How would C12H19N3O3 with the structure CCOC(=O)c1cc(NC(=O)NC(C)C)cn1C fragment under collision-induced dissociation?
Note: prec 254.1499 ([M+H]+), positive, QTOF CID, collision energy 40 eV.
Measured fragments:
- major: 123.056
- moderate: 96.045	97.076	96.069	95.061	149.035	82.053
- minor: 141.065	139.050	81.045
CCS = 162.2
